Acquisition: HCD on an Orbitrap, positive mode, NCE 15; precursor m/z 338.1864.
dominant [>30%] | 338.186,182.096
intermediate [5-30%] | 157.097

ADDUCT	[M+H]+
NEUTRAL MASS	337.1790
FORMULA	C20H23N3O2
FRAGMENTS	182.096 C13H12N+; 157.097 C7H13N2O2+
SMILES	CC(NC(=O)C1(C)CCC(=O)NC1)c1ccc(-c2cccnc2)cc1
